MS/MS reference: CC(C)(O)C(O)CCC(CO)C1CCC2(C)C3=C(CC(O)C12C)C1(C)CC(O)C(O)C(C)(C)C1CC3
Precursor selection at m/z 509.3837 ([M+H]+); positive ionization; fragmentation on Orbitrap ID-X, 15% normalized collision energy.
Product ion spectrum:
  455.352|1.000
  473.363|0.274
  437.342|0.253
  129.091|0.204
  285.222|0.172
  143.107|0.169
  443.352|0.163
  419.331|0.145
